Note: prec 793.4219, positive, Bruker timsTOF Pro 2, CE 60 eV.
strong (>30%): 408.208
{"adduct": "[2M+Na]+", "formula": "C22H28FN3O2"}
